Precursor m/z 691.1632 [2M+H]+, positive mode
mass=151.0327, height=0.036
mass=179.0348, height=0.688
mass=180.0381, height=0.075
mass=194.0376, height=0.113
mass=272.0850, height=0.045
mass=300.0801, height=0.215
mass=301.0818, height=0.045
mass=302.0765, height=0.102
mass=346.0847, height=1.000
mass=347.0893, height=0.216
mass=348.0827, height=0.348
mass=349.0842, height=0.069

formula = C18H16ClNO4
fragments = 346.0847 C18H17ClNO4+; 194.0376 C10H9ClNO+; 179.0348 C9H7O4+
smiles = O=C(O)COc1cccc(C(=O)N2CCc3c(Cl)cccc3C2)c1
instrument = Bruker timsTOF Pro 2
collision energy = 60 eV
ccs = 242.5
